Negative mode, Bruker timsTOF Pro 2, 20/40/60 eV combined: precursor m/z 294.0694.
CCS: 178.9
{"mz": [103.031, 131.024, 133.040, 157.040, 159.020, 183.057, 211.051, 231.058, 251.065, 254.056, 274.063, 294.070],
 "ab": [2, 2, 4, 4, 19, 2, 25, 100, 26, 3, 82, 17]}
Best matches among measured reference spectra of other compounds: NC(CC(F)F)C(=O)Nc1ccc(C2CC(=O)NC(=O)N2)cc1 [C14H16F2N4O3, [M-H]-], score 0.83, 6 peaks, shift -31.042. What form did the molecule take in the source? [M-H]-. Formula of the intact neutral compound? C13H11F2N3O3. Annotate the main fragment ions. 274.063 C13H9FN3O3-, 251.065 C12H9F2N2O2-, 231.058 C12H8FN2O2-, 211.051 C12H7N2O2-, 159.020 C8H3N2O2-. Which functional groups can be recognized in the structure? amide; benzene ring. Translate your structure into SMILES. NC(=O)c1nc2cc(NC(=O)C3CC(F)(F)C3)ccc2o1.
